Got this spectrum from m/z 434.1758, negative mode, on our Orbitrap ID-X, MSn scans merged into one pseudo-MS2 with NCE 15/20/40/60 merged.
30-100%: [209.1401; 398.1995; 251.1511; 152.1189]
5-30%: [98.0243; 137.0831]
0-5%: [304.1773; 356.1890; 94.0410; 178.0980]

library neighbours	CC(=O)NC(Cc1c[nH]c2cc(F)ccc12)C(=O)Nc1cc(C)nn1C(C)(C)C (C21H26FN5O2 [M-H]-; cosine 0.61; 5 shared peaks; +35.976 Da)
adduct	[M+Cl]-
neutral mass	399.2071
formula	C21H26FN5O2
precursor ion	C21H26ClFN5O2-
smiles	CC(=O)NC(Cc1c[nH]c2cc(F)ccc12)C(=O)Nc1cc(CC(C)(C)C)[nH]n1
